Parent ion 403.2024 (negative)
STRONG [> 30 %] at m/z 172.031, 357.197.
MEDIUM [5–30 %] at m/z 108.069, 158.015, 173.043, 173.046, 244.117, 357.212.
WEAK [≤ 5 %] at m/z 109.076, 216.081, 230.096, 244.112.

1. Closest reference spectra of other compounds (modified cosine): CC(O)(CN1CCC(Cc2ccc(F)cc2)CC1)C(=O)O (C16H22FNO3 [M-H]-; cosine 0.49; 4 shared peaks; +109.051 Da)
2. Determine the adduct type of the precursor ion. [M+HCOO]-
3. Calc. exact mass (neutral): 358.2039
4. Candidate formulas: C16H30N4O3S (+0.9 ppm), C14H32FN2O5P (+2.5 ppm), C13H29ClF2N6O (-4.9 ppm), C18H31ClN2O3 (+5.2 ppm); 39 CHNOPSFCl formulas within 10 ppm
5. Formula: C16H30N4O3S
6. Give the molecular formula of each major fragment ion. 357.197 C16H29N4O3S-; 172.031 C6H8N2O2S-; 158.015 C5H6N2O2S-
7. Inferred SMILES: CCN(CC)S(=O)(=O)c1c(C)nn(CC(=O)NC(C)(C)CC)c1C
8. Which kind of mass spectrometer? Bruker timsTOF Pro 2
9. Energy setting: stepped 20/40/60 eV
10. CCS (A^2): 196.9
